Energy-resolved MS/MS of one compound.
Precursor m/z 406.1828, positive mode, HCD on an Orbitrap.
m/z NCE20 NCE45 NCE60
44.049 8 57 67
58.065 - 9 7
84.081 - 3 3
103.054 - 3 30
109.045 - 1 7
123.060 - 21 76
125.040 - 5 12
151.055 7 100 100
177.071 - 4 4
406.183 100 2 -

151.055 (C9H8FO+) becomes the base peak at high energy, while 406.183 (C22H26F2NO4+) holds that role at low energy.
- What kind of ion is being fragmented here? [M+H]+
- Exercise: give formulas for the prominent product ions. 151.055 C9H8FO+; 125.040 C7H6FO+; 123.060 C8H8F+; 103.054 C8H7+; 44.049 C2H6N+
- Formula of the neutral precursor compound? C22H25F2NO4
- Name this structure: Levonebivolol
- Report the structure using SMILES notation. OC(CNCC(O)C1CCc2cc(F)ccc2O1)C1CCc2cc(F)ccc2O1
